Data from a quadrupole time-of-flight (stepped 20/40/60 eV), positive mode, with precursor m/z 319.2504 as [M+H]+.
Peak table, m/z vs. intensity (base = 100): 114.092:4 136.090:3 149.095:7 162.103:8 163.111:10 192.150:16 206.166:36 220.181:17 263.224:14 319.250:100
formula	C18H30N4O
smiles	CCC(=O)N1CCCN(c2nc(C)c(CC(C)C)c(C)n2)CC1
